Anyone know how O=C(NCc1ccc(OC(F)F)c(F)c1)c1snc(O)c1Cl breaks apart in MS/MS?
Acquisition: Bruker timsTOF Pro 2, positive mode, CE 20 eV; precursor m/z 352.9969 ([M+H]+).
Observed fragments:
125.040 = 15; 161.941 = 6; 175.037 = 100; 190.968 = 5; 312.985 = 4; 352.997 = 8
